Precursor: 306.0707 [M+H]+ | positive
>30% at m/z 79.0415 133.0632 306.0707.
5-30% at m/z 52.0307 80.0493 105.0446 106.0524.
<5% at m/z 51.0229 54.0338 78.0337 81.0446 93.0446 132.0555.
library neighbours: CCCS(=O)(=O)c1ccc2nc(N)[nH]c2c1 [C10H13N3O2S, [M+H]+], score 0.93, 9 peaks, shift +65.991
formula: C14H12FN3O2S
smiles: c1(F)ccc(S(=O)(=O)Nc2ccn3nccc3c2)c(C)c1
instrument: Orbitrap ID-X, MSn scans merged into one pseudo-MS2
collision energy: stepped or merged NCE 20/40/45/60
